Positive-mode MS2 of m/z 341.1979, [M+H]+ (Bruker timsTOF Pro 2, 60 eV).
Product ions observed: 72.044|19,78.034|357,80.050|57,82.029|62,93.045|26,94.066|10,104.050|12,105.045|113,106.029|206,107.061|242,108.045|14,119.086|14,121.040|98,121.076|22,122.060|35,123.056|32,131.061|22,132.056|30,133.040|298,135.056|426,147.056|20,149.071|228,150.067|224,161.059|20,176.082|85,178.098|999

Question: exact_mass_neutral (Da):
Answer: 340.1899
Question: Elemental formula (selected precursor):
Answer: C19H25N4O2+
Question: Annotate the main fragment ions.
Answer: 178.098 C9H12N3O+, 150.067 C7H8N3O+, 149.071 C8H9N2O+, 135.056 C7H7N2O+, 133.040 C7H5N2O+, 107.061 C6H7N2+, 106.029 C6H4NO+, 78.034 C5H4N+
Question: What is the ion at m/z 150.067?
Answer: C7H8N3O+
Question: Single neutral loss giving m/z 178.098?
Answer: C10H13NO
Question: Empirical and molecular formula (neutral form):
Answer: C19H24N4O2
Question: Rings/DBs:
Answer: 10
Question: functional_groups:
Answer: amide, aniline nitrogen, benzene ring, pyridine
Question: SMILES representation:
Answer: CCNC(=O)c1ccc(NCC(=O)Nc2c(C)cc(C)cc2C)nc1
